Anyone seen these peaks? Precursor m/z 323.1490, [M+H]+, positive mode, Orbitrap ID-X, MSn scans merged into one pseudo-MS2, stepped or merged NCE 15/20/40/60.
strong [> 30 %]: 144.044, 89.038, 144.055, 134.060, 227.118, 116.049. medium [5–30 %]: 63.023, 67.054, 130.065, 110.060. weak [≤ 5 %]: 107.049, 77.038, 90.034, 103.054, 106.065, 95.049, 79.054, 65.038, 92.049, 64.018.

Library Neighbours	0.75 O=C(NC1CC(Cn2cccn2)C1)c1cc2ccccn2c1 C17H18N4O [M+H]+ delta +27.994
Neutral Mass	322.1430
Formula	C18H18N4O2
Smiles	O=C(c1ccc2[nH]ccc2c1)N1CCC(Oc2cccnn2)CC1
